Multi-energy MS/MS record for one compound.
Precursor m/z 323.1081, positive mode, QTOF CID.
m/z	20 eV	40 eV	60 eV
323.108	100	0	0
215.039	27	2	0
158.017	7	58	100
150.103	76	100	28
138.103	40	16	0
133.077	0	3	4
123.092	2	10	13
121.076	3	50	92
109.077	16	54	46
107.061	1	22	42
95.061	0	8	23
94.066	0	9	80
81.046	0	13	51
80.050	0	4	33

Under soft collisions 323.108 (C15H17ClFN4O+) leads; under hard collisions 158.017 (C7H6ClFN+) leads.
1. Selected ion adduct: [M+H]+
2. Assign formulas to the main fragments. 215.039 C9H9ClFN2O+, 158.017 C7H6ClFN+, 123.092 C7H11N2+, 121.076 C7H9N2+, 109.077 C6H9N2+, 107.061 C6H7N2+, 95.061 C5H7N2+, 94.066 C6H8N+
3. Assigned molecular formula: C15H16ClFN4O
4. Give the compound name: N-(4-chloro-3-fluorophenyl)-2-{7-methyl-2H,4H,5H,6H,7H-pyrazolo[4,3-c]pyridin-5-yl}acetamide
5. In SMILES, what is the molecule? CC1CN(CC(=O)Nc2ccc(Cl)c(F)c2)Cc2c[nH]nc21
